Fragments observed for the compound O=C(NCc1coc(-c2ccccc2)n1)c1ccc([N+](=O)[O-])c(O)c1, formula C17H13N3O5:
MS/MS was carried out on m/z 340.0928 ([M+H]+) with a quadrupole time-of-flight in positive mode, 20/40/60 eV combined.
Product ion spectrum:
m/z       相対強度
77.040    12
103.055   100
105.034   15
119.013   6
120.021   6
130.066   24
157.077   10
158.061   58
165.030   2
166.015   12
218.057   3
237.052   8
340.094   47
CCS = 181.5
